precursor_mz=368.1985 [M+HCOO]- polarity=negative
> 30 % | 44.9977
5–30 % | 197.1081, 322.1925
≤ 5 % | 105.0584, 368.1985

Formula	C20H25N3O
Precursor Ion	C21H26N3O3-
Groups	urea; benzene ring; pyridine
Smiles	O=C(Nc1cccc(CCc2ccccn2)c1)NC1CCCCC1
Instrument	Orbitrap ID-X, MSn scans merged into one pseudo-MS2
Collision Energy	merged NCE 15/20/40/60
